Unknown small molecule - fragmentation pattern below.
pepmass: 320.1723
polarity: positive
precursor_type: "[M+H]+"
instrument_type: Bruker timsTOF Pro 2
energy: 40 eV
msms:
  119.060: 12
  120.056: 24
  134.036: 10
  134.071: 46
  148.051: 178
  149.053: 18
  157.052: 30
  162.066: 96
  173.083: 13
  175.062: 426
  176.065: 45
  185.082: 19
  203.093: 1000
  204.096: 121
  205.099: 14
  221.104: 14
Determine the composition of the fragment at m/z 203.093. C10H11N4O+
Assign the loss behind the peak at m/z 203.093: C5H11NO2
State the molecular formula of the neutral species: C15H21N5O3
Rings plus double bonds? 8
SMILES: CCCN(CC(=O)O)C(=O)c1cn(C)nc1-c1cnn(CC)c1
Proposed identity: 2-(1-{1'-ethyl-1-methyl-1H,1'H-[3,4'-bipyrazol]-4-yl}-N-propylformamido)acetic acid
